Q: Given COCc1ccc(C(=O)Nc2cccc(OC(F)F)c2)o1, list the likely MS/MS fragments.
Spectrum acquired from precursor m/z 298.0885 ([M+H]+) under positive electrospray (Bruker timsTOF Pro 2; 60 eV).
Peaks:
95.030 339
111.045 999 C6H7O2+
115.055 819
130.066 290
131.073 292
160.077 422
161.061 288
170.060 325 C11H8NO+
